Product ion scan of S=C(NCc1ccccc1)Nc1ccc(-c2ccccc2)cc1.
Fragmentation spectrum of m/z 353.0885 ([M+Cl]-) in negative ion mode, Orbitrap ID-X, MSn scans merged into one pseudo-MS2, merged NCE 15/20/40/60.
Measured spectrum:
[57.976 [61]; 92.051 [39]; 141.071 [26]; 148.022 [119]; 168.082 [907]; 317.112 [1000]]
